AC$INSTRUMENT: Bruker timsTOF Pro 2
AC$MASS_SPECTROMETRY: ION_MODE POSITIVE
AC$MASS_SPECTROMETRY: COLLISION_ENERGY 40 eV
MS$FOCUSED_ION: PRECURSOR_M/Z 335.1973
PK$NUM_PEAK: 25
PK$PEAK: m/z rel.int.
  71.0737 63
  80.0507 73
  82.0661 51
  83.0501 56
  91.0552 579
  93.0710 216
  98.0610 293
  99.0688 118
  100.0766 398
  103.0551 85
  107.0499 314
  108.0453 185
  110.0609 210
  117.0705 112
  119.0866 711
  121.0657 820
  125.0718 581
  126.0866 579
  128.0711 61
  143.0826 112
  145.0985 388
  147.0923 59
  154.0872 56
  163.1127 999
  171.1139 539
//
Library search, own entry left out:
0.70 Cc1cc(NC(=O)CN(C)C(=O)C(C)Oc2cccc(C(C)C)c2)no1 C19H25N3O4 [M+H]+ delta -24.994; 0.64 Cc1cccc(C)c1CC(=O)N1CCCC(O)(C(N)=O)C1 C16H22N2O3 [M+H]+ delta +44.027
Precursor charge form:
[M+H]+
Give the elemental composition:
C18H26N2O4
Exercise: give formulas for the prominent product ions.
163.1127 C11H15O+, 121.0657 C8H9O+, 119.0866 C9H11+
What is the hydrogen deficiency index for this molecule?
7
Groups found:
amide; alcohol; benzene ring; piperidine
Suggested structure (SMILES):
CC(Oc1cccc(C(C)C)c1)C(=O)N1CCC(O)(C(N)=O)CC1
